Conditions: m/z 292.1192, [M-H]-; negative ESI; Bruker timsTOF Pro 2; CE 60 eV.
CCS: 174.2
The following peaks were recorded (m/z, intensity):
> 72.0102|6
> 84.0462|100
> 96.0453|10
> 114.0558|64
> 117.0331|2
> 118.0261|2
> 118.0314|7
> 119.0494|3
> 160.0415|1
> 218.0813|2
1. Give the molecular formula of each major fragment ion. 119.0494 C8H7O-, 118.0314 C7H4NO-, 114.0558 C5H8NO2-, 96.0453 C5H6NO-, 84.0462 C4H6NO-, 72.0102 C2H2NO2-
2. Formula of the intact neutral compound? C15H19NO5
3. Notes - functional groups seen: carboxylic acid; amide; methoxy; benzene ring
4. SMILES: COc1ccc(C(CC(=O)O)NC(=O)C2CCCO2)cc1
